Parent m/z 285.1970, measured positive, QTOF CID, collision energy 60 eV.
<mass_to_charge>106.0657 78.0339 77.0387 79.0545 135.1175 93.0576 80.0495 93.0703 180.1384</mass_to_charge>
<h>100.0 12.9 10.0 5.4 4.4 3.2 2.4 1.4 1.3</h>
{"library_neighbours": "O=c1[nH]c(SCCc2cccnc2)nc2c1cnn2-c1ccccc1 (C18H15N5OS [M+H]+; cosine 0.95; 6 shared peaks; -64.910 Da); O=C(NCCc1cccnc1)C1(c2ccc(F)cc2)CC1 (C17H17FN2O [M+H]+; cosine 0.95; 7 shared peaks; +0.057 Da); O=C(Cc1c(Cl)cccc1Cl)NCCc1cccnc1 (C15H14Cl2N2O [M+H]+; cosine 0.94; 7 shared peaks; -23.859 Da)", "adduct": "[M+H]+", "formula": "C18H24N2O", "precursor_ion": "C18H25N2O+", "smiles": "O=C(NCCc1cccnc1)C12CC3CC(CC(C3)C1)C2"}
